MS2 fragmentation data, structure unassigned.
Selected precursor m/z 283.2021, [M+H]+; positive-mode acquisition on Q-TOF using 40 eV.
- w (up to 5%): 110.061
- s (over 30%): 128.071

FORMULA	C15H26N2O3
SMILES	CC1CCC(N(C)C(=O)CN2CCC(C(=O)O)C2)CC1
NAME	1-{[methyl(4-methylcyclohexyl)carbamoyl]methyl}pyrrolidine-3-carboxylic acid
